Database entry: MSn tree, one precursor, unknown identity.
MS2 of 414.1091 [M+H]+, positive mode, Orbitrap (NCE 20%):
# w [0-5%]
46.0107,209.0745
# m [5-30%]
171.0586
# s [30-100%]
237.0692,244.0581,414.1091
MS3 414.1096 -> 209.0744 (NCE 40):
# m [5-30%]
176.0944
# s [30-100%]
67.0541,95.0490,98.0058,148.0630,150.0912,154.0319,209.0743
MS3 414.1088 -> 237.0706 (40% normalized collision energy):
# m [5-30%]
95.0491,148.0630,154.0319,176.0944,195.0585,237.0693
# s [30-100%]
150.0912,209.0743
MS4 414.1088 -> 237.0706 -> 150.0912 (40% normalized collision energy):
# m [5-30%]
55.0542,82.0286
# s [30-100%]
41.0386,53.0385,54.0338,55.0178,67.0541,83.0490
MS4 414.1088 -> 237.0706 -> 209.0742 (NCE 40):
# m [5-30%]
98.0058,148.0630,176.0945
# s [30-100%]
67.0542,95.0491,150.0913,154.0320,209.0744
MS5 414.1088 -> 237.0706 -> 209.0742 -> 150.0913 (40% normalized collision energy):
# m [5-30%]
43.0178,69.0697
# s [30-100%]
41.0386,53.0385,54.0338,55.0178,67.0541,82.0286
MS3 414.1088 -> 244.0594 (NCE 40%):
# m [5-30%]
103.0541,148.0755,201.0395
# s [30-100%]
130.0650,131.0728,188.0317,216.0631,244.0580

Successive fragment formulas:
C18H19F3N3O3S+ -(C8H6F3NO2)-> C10H13N2OS+
Q: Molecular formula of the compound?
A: C18H18F3N3O3S
Q: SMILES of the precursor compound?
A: CC(C)c1cc(=O)n2c(n1)SCC2CC(=O)Nc1ccc(OC(F)(F)F)cc1
